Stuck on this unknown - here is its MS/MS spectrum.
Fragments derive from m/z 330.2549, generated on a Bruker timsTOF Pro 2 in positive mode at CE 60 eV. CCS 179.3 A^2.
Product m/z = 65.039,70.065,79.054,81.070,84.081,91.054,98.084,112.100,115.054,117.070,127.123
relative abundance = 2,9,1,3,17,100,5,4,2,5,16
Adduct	[M+H]+
Neutral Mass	329.2467
Formula	C20H31N3O
Rdbe	7
Groups	amide; tertiary amine; benzene ring; piperazine
Smiles	CC(C(=O)NC1(c2ccccc2)CCCCC1)N1CCN(C)CC1
